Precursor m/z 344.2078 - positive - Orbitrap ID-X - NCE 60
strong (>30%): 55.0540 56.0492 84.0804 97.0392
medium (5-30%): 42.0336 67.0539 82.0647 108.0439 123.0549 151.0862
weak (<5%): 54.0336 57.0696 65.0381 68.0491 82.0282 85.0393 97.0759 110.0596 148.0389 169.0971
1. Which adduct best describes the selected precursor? [M+H]+
2. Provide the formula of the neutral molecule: C18H25N5O2
3. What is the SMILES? CCCCOc1ccc(NC(=O)N2CCC(n3ccnn3)CC2)cc1
4. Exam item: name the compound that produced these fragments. N-(4-butoxyphenyl)-4-(1H-1,2,3-triazol-1-yl)piperidine-1-carboxamide
